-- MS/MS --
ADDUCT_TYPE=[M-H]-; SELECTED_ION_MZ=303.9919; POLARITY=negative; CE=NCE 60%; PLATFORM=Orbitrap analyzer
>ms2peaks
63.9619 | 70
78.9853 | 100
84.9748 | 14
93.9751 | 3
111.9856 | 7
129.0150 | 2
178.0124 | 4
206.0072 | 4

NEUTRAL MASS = 304.9992
FORMULA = C11H9F2NO3S2
FRAGMENTS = 178.0124 C9H5FNS-; 78.9853 CH3O2S-; 63.9619 O2S-
GROUPS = sulfonamide; benzene ring; thiophene; aryl fluoride
SMILES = CS(=O)(=O)Nc1sccc1Oc1ccc(F)cc1F
